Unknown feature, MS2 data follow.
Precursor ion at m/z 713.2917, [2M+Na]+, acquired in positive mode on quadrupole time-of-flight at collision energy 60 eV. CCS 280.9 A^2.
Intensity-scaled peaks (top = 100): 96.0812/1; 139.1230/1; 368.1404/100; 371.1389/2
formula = C18H23N3O2S
name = 8-[(4-cyclobutylpiperazin-1-yl)sulfonyl]-4-methylquinoline
smiles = Cc1ccnc2c(S(=O)(=O)N3CCN(C4CCC4)CC3)cccc12
